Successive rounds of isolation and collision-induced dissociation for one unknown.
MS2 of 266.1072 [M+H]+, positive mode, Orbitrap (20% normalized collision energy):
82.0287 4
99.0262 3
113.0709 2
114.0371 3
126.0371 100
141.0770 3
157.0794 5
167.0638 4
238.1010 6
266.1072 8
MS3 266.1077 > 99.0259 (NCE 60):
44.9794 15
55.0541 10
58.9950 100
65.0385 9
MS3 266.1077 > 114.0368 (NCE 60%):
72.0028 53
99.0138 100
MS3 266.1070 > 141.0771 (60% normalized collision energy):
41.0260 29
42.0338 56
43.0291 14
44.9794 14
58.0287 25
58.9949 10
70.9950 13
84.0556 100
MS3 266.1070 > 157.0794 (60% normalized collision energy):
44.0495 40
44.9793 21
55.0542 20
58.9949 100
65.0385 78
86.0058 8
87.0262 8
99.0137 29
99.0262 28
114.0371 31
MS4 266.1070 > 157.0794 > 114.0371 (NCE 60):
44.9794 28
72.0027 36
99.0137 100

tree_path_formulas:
C11H16N5OS+ -(C6H8N4O)-> C5H8NS+
C11H16N5OS+ -(C6H7NS)-> C5H9N4O+
C11H16N5OS+ -(C4H3N3O)-> C7H13N2S+ -(C2H5N)-> C5H8NS+
FORMULA	C11H15N5OS
SMILES	CN(Cc1ncc(CC)s1)C(=O)c1cnnn1C
